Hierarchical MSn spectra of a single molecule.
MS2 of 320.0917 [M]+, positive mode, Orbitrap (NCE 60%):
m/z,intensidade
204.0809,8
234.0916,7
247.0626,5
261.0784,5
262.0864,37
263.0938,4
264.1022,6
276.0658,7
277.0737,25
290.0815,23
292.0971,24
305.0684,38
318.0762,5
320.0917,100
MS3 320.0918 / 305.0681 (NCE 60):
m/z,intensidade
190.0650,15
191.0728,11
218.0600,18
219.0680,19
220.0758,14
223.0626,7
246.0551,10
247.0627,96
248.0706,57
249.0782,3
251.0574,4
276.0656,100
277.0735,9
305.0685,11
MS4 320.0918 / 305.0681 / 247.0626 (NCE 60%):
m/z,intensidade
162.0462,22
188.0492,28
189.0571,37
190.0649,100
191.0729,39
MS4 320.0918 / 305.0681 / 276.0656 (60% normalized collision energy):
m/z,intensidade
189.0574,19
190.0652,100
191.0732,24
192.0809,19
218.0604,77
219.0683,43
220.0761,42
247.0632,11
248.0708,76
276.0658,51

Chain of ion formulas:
C19H14NO4+, minus CH3 gives C18H11NO4+, minus C2H2O2 gives C16H9NO2+
C19H14NO4+, minus CH3 gives C18H11NO4+, minus CHO gives C17H10NO3+
Q: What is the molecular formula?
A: C19H14NO4+
Q: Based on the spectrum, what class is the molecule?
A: Protoberberine alkaloids and derivatives
Q: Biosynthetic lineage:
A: Alkaloids; Tyrosine alkaloids; Protoberberine alkaloids
Q: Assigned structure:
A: [n+]12cc3cc4c(cc3cc1-c1cc3c(cc1CC2)OCO3)OCO4
Q: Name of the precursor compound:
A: Pseudocoptisine
Q: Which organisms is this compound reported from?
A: Thalictrum przewalskii
